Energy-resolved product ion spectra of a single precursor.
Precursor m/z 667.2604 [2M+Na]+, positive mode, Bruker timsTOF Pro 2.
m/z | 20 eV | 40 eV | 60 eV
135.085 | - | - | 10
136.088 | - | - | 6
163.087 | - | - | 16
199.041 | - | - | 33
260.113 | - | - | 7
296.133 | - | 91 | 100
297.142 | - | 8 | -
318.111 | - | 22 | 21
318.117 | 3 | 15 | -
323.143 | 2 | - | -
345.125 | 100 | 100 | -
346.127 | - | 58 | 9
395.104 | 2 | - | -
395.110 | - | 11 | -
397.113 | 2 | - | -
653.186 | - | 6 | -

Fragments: 296.133 C15H22NO3S+, 199.041 C9H11O3S+
Formula: C16H22N2O3S
Smiles: O=S(=O)(c1ccc(CCOC)cc1)N(C)C(C)(C#N)C1CC1
